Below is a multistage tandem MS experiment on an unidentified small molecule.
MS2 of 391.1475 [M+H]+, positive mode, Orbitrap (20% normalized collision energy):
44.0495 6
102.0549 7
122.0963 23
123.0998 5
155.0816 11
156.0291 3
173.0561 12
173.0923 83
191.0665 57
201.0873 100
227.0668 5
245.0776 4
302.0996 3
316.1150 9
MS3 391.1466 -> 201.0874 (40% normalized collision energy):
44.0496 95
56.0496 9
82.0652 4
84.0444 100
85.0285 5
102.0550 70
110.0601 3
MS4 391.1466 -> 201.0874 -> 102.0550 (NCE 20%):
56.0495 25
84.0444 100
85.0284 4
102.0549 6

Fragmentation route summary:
C14H23N4O9+ -(C6H10N2O5)-> C8H13N2O4+ -(C4H5NO2)-> C4H8NO2+
Top-ranked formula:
C14H22N4O9
Compound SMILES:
CC(N)C(=O)NC(CCC(=O)O)C(=O)NC(CC(=O)O)C(=O)NCC(=O)O
Identify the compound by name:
Epitalon
